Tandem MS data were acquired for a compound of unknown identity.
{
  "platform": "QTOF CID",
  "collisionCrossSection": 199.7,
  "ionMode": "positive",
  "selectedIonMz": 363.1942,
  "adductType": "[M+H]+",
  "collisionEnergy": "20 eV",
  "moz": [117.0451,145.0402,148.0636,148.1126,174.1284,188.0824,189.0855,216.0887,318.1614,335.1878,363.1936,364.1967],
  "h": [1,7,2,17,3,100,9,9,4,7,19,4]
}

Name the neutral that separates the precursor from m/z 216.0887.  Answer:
C10H13N
What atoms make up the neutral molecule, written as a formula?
C20H22N6O
What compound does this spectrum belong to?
2-(4-ethylphenyl)-1-[5-(1H-1,2,3-triazol-1-yl)pyridine-3-carbonyl]piperazine
Q: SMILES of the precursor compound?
CCc1ccc(C2CNCCN2C(=O)c2cncc(-n3ccnn3)c2)cc1
